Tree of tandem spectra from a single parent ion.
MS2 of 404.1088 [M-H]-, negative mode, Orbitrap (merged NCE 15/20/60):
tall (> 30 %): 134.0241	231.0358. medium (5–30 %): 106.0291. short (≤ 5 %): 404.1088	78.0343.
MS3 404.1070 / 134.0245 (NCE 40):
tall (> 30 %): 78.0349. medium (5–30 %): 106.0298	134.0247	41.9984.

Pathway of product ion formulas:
C22H18N3O3S-, minus C15H14N2OS gives C7H4NO2-
1. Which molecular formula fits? C22H19N3O3S
2. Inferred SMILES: Cc1ccccc1-c1nnc(COc2ccc(NC(=O)Cc3cccs3)cc2)o1
3. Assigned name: N-(4-{[5-(2-METHYLPHENYL)-1,3,4-OXADIAZOL-2-YL]METHOXY}PHENYL)-2-(THIOPHEN-2-YL)ACETAMIDE
